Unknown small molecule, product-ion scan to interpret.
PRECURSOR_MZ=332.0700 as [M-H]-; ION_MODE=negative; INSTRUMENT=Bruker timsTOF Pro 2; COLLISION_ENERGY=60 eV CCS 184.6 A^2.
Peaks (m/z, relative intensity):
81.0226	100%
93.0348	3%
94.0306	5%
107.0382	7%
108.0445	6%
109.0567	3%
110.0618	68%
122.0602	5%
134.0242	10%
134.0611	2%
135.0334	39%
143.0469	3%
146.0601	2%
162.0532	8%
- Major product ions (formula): 135.0334 C7H5NO2-; 110.0618 C6H8NO-; 81.0226 C4H3NO-
- Formula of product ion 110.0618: C6H8NO-
- Formula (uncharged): C17H16ClNO4
- Which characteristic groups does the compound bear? carboxylic acid; amide; benzene ring; furan; aryl chloride
- Tentative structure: Cc1oc(CNC(=O)C2CC2c2cccc(Cl)c2)cc1C(=O)O
- What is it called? 5-({[2-(3-chlorophenyl)cyclopropyl]formamido}methyl)-2-methylfuran-3-carboxylic acid
